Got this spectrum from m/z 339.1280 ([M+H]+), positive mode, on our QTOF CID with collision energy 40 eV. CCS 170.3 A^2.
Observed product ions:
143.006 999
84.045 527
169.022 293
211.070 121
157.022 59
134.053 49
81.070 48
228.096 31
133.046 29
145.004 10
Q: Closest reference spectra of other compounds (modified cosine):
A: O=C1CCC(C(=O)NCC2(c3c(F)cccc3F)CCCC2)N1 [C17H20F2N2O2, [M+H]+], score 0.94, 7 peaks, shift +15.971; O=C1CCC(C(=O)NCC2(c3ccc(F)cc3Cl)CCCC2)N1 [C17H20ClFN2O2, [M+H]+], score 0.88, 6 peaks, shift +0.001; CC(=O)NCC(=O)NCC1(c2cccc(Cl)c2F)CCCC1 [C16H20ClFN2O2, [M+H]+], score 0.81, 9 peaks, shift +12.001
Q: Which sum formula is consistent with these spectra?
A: C17H20ClFN2O2
Q: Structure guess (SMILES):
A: C1(CNC(=O)C2CCC(=O)N2)(c2cccc(Cl)c2F)CCCC1
